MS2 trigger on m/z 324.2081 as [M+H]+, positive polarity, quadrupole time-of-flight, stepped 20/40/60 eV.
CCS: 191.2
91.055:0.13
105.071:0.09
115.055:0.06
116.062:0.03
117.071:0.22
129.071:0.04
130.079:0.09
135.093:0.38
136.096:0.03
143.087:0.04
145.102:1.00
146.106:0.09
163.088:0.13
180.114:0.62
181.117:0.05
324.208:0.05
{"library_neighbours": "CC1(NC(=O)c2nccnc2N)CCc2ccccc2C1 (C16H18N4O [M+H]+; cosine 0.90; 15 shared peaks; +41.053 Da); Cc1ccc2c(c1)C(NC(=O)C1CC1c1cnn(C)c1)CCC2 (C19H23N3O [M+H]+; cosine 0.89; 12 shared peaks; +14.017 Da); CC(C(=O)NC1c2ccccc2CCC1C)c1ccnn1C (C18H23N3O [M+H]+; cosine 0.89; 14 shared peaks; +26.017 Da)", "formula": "C20H25N3O", "fragments": "180.114 C9H14N3O+; 163.088 C9H11N2O+; 145.102 C11H13+; 135.093 C8H11N2+; 117.071 C9H9+", "diagnostic_ions": "91.055 = benzyl/tropylium", "rdbe": "10", "groups": "amide; benzene ring; pyrazole", "smiles": "CC1(C)CC(NC(=O)Cc2n[nH]c3c2CCCC3)c2ccccc21", "name": "N-(3,3-dimethyl-2,3-dihydro-1H-inden-1-yl)-2-(4,5,6,7-tetrahydro-1H-indazol-3-yl)acetamide"}
